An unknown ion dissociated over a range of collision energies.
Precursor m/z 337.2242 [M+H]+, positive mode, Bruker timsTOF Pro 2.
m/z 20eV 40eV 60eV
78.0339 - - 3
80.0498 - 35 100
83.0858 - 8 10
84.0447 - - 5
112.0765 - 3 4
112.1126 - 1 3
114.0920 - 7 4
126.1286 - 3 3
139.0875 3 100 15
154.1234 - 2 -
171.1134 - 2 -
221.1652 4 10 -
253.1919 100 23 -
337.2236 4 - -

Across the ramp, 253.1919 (C14H25N2O2+) is the base peak at the low end and 80.0498 (C5H6N+) at the high end.
Which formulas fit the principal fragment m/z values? 253.1919 C14H25N2O2+; 221.1652 C13H21N2O+; 139.0875 C7H11N2O+; 83.0858 C6H11+; 80.0498 C5H6N+
What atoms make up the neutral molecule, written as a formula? C17H28N4O3
Top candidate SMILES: COC1CC(c2nnc(C)o2)N(CC(=O)N(C)C2CCCCC2)C1
